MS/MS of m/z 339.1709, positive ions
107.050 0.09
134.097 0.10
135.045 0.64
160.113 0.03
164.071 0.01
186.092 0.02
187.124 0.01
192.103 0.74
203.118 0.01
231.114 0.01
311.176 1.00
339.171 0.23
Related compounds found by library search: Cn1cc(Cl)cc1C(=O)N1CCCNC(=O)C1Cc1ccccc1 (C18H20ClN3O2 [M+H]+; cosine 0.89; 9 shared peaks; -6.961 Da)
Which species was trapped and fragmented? [M+H]+
Monoisotopic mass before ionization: 338.1630
Elemental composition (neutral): C20H22N2O3
For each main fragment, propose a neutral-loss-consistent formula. 311.176 C19H23N2O2+; 192.103 C11H14NO2+; 135.045 C8H7O2+; 134.097 C9H12N+; 107.050 C7H7O+
Neutral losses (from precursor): CO (carbon monoxide) to 311.176
Identify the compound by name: 3-benzyl-4-(2-cyclopropylfuran-3-carbonyl)-1,4-diazepan-2-one
What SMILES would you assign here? O=C1NCCCN(C(=O)c2ccoc2C2CC2)C1Cc1ccccc1
Instrument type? Bruker timsTOF Pro 2
Collision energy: 20 eV
Collision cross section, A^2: 175.3
